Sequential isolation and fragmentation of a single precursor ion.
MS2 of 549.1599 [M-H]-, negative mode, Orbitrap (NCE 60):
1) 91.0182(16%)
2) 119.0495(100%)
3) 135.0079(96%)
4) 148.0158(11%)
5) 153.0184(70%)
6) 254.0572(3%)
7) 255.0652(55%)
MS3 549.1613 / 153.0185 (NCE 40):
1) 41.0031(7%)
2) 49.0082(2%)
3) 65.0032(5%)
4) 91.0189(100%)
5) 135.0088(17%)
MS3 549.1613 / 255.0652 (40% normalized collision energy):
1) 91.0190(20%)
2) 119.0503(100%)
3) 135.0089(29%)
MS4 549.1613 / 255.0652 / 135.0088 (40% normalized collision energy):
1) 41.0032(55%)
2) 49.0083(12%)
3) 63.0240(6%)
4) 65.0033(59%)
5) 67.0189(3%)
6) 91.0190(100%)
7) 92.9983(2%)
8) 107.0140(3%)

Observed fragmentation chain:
C26H29O13-, minus C19H24O9 gives C7H5O4-
C26H29O13-, minus C11H18O9 gives C15H11O4-, minus C8H8O gives C7H3O3-
1. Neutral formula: C26H30O13
2. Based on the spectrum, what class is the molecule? Phenylpropanoids and polyketides / Flavonoids
3. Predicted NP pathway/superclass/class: Shikimates and Phenylpropanoids > Flavonoids > Chalcones
4. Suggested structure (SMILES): C1(O)(CO)COC(OC2C(Oc3ccc(C=CC(=O)c4ccc(O)cc4O)cc3)OC(CO)C(O)C2O)C1O
5. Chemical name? Isoliquiritin apioside
